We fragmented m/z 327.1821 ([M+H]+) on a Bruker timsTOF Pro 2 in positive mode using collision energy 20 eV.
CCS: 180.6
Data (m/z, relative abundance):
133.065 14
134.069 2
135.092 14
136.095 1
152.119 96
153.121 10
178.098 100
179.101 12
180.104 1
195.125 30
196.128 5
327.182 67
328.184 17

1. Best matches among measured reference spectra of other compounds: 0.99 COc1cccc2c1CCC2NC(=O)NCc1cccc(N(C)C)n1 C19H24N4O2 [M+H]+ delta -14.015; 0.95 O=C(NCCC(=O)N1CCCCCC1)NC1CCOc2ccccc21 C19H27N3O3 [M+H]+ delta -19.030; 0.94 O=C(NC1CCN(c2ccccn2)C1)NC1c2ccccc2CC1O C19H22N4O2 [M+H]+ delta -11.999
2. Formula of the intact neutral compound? C18H22N4O2
3. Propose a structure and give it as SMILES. CN(C)c1cccc(CNC(=O)NC2CCc3c(O)cccc32)n1
4. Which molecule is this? 1-{[6-(dimethylamino)pyridin-2-yl]methyl}-3-(4-hydroxy-2,3-dihydro-1H-inden-1-yl)urea
